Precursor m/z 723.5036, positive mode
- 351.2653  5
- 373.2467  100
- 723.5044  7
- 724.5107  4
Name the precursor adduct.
[2M+Na]+
Neutral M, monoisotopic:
350.2569
Elemental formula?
C20H34N2O3
Sum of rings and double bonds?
5
Instrument:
Bruker timsTOF Pro 2
Energy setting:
20 eV
Collision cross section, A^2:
282.6
